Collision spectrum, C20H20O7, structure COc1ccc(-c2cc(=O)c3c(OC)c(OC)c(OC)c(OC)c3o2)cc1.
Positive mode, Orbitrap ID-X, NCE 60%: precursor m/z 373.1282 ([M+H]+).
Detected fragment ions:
[127.0390 125]  [133.0649 228]  [135.0441 365]  [183.0291 999]  [193.0134 140]
[211.0241 913]  [228.0419 155]  [271.0605 466]  [282.0529 143]  [283.0606 142]
[297.0764 358](C17H13O5+)  [299.0552 161]  [300.0632 443]  [315.0867 163](C17H15O6+)  [328.0581 197]
[343.0812 661](C18H15O7+)
